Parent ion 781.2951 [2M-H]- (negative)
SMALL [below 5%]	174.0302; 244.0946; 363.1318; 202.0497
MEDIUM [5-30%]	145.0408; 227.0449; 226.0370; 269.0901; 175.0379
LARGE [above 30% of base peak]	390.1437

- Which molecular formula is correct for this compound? C20H20F3N3O2
- Main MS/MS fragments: 390.1437 C20H19F3N3O2-, 175.0379 C8H6F3O-, 145.0408 C8H5N2O-
- Top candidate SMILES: CC(C)N(Cc1cc(O)cc(C(F)(F)F)c1)Cc1nnc(-c2ccccc2)o1
- Instrument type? Bruker timsTOF Pro 2
- CE: 60 eV
- Collision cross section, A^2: 265.6
